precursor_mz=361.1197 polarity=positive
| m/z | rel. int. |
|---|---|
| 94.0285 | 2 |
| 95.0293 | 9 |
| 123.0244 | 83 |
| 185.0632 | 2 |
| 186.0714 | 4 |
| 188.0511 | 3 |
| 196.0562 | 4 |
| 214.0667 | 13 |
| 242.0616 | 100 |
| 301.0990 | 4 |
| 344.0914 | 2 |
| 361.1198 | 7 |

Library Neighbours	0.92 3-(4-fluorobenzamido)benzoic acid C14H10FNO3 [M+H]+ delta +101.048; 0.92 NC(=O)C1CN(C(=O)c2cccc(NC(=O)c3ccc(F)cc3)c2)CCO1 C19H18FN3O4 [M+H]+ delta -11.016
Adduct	[M+H]+
Neutral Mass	360.1121
Formula	C18H17FN2O5
Smiles	COC(=O)C(O)CNC(=O)c1cccc(NC(=O)c2ccc(F)cc2)c1
Instrument	Bruker timsTOF Pro 2
Collision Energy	stepped 20/40/60 eV
Ccs	189.7
